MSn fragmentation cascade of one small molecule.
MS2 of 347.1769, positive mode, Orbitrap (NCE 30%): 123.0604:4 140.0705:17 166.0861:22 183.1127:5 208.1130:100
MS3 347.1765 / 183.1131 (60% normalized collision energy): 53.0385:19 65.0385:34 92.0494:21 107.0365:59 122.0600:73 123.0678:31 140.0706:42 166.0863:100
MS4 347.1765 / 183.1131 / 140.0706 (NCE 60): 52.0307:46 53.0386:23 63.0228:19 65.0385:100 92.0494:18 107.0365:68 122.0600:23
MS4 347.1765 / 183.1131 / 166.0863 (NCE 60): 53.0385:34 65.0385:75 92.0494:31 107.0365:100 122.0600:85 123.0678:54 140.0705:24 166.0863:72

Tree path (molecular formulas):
C19H24FN2O3+, minus C10H9FO gives C9H15N2O2+, minus C2H5N gives C7H10NO2+
C19H24FN2O3+, minus C10H9FO gives C9H15N2O2+, minus H3N gives C9H12NO2+
Q: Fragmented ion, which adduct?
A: [M+H]+
Q: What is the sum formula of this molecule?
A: C19H23FN2O3
Q: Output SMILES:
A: COc1cc(C)n(CCNC(=O)CCc2ccc(F)c(C)c2)c(=O)c1
